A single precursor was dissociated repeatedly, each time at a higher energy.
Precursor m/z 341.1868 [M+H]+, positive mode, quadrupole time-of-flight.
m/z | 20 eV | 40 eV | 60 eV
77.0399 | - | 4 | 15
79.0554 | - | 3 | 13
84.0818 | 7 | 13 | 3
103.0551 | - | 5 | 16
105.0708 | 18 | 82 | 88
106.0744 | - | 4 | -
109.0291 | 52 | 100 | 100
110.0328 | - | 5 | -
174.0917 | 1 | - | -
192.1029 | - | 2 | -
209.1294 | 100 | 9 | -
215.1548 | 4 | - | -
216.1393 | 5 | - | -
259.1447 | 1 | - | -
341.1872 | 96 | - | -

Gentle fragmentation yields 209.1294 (C11H17N2O2+) as the main ion, while stronger fragmentation makes 109.0291 (C6H5O2+) the main ion.
Fragments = 209.1294 C11H17N2O2+; 109.0291 C6H5O2+; 105.0708 C8H9+; 103.0551 C8H7+; 84.0818 C5H10N+; 79.0554 C6H7+; 77.0399 C6H5+
Formula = C20H24N2O3
Smiles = Cc1occc1C(=O)NC1CCN(C(=O)C(C)c2ccccc2)CC1
